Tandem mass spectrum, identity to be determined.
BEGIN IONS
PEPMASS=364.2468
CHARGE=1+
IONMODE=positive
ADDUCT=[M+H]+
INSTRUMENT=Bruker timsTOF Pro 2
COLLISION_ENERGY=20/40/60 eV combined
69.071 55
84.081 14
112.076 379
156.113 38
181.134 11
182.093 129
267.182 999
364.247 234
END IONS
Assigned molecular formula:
C17H29N7O2
Annotated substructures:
urea; piperidine; piperazine
Resolved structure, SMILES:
CCc1nncn1CCNC(=O)N1CCN(C(=O)N2CCCCC2)CC1
